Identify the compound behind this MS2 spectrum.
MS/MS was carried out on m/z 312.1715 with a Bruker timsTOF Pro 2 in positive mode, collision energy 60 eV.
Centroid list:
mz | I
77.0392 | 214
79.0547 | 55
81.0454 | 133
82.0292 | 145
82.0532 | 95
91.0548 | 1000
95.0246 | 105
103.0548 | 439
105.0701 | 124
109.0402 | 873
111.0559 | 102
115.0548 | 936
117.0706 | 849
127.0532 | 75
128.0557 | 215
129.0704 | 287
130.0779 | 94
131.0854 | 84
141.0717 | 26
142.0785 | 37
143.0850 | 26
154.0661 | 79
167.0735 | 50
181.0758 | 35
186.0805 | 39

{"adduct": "[M+H]+", "formula": "C18H21N3O2", "groups": "amide; methoxy; benzene ring; pyrrolidine; pyrimidine", "smiles": "C1C(c2ccccc2)CC(C)(C)N1C(=O)c1ccnc(OC)n1"}
